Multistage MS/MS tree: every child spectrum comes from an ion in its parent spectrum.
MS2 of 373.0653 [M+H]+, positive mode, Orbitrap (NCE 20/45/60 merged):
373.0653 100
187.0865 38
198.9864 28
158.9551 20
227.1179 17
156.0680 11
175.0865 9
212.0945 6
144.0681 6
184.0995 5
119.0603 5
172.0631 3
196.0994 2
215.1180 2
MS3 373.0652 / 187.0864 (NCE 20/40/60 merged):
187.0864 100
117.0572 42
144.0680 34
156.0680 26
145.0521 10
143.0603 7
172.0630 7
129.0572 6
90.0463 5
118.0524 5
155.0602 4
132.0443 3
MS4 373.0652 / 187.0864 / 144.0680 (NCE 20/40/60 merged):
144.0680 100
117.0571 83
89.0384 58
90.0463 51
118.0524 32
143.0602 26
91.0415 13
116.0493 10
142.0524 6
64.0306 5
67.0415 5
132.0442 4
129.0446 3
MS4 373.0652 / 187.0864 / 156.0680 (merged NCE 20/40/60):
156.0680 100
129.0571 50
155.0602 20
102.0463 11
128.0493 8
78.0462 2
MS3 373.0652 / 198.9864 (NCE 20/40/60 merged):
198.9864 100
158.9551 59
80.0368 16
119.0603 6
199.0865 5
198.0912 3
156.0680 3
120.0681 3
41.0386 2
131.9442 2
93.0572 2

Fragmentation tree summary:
C17H18BrN4O+, minus C6H7BrN2 gives C11H11N2O+, minus C2H3O gives C9H8N2+
C17H18BrN4O+, minus C6H7BrN2 gives C11H11N2O+, minus CH3O gives C10H8N2+
C17H18BrN4O+, minus C10H10N2O gives C7H8BrN2+
1. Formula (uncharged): C17H17BrN4O
2. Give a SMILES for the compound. COc1ccc2nccc(N3CC(Cn4cc(Br)cn4)C3)c2c1
